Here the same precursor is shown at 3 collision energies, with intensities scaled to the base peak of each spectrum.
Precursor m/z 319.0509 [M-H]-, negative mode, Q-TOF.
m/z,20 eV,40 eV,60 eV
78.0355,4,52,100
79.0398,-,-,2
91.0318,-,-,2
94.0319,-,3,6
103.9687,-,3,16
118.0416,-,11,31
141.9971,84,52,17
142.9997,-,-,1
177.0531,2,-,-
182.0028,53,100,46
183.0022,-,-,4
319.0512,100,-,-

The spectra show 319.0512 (C13H11N4O4S-) as the strongest signal at low energy, with 78.0355 (C5H4N-) taking its place at high energy.
What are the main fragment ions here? 182.0028 C6H4N3O2S-; 141.9971 C5H4NO2S-; 118.0416 C6H4N3-; 78.0355 C5H4N-
Which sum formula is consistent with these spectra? C13H12N4O4S
Common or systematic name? N-[5-(2,5-dimethylfuran-3-yl)-1,3,4-oxadiazol-2-yl]pyridine-3-sulfonamide
Any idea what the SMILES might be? Cc1cc(-c2nnc(NS(=O)(=O)c3cccnc3)o2)c(C)o1
